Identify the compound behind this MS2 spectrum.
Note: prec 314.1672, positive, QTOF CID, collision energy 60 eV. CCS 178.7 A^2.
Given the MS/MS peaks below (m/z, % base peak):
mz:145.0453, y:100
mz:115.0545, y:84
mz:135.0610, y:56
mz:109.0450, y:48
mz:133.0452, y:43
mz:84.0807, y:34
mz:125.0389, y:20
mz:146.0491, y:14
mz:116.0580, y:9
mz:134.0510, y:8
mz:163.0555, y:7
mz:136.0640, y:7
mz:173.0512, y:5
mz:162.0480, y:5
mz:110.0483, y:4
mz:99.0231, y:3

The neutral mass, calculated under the [M+H]+ assumption, is 314.1672 - 1.0073 = 313.1599 Da.
For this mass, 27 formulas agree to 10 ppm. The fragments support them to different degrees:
C18H20FN3O +2.8 ppm, 90%
C8H18F3N9O +4.1 ppm, 79%
C11H17F2N9 +7.7 ppm, 82%
With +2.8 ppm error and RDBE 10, C18H20FN3O fits the fragments better than the alternatives.
Interpretation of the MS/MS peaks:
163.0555 C10H8FO+, loss of C8H13N3
145.0453 C10H6F+, loss of C8H15N3O
135.0610 C9H8F+, loss of C9H13N3O
133.0452 C9H6F+, loss of C9H15N3O
125.0389 C10H5+, loss of C8H16FN3O
115.0545 C9H7+, loss of C9H14FN3O
109.0450 C7H6F+, loss of C11H15N3O; fluorobenzyl
84.0807 C5H10N+, loss of C13H11FN2O
Structure: O=C(C1CC1c1cccc(F)c1)N1CCCC1Cn1cccn1 (C18H20FN3O).
